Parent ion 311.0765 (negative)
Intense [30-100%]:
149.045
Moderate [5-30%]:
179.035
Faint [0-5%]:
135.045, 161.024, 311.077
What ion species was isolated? [M-H]-. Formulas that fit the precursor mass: C9H17ClN4O6 (+0.4 ppm), C15H15ClF2N2O (-1.0 ppm), C9H16F4O7 (+1.8 ppm), C14H16O8 (-2.4 ppm); 29 CHNOPSFCl formulas within 5 ppm. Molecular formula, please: C14H16O8. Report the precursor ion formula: C14H15O8-. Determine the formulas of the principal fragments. 179.035 C9H7O4-; 149.045 C5H9O5-. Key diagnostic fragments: 179.035 = caffeate. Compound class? Cinnamic acids and derivatives / Hydroxycinnamic acids and derivatives. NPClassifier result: Shikimates and Phenylpropanoids; Phenylpropanoids (C6-C3); Cinnamic acids and derivatives. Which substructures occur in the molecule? carboxylic acid; ester; phenol; alcohol; benzene ring. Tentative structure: CC(OC(=O)C=Cc1ccc(O)c(O)c1)(C(=O)O)C(O)CO. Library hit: (2S,3S)-2-[(E)-3-(3,4-dihydroxyphenyl)prop-2-enoyl]oxy-3,4-dihydroxy-2-methylbutanoic acid. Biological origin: Bidens pilosa. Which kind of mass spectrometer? Orbitrap ID-X. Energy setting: 20% (normalized).
